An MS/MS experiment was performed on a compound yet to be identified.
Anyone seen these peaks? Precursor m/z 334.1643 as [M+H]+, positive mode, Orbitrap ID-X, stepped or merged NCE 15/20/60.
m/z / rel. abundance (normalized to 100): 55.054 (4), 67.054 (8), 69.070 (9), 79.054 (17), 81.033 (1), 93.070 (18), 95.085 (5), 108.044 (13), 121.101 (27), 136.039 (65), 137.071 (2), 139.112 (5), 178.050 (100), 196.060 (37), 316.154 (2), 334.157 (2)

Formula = C18H23NO5
Smiles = CC(=O)Oc1ccc(NC(=O)CCC2CCCCC2)c(C(=O)O)c1
